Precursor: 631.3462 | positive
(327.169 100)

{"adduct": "[2M+Na]+", "formula": "C17H24N2O3", "instrument": "Bruker timsTOF Pro 2", "collision_energy": "stepped 20/40/60 eV", "ccs": "236.2"}
